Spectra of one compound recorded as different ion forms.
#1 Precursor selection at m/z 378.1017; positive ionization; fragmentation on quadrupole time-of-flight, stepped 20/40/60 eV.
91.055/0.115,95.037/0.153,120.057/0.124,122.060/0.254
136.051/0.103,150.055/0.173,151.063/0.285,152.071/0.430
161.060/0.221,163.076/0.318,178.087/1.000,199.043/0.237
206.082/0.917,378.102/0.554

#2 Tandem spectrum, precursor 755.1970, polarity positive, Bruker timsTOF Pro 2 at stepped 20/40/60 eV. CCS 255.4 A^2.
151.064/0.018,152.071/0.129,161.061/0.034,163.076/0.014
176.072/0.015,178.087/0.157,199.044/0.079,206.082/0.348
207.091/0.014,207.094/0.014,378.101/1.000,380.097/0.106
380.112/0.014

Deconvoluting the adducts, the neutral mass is 377.0944 from 378.1017 as [M+H]+; 377.0949 from 755.1970 as [2M+H]+.
Q: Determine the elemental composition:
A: C18H19NO6S
Q: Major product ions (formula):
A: from the [2M+H]+ precursor, 378.101 C18H20NO6S+, 206.082 C11H12NO3+, 178.087 C10H12NO2+, 161.061 C10H9O2+, 152.071 C8H10NO2+
Q: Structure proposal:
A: CC(Oc1ccc(S(C)(=O)=O)cc1)C(=O)Nc1ccc2c(c1)OCCO2
